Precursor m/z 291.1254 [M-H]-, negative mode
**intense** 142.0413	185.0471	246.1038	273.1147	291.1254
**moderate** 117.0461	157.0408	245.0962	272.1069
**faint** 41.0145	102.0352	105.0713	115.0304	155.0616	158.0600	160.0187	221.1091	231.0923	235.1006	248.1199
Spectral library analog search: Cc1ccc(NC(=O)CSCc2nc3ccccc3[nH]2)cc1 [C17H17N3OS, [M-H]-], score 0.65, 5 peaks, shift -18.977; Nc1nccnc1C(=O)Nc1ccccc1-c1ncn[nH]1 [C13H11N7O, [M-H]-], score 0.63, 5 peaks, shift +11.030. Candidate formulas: C9H18ClFN8 (-0.1 ppm), C17H16N4O (+0.9 ppm), C15H21N2O2P (-4.8 ppm); 11 CHNOPSFCl formulas within 5 ppm. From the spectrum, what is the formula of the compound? C17H16N4O. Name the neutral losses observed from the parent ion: H2O (water) to 273.1147. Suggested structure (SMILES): Cc1cc(C)cc(C(=O)Nc2ccccc2-c2ncn[nH]2)c1. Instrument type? Orbitrap ID-X. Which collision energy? NCE 45%.
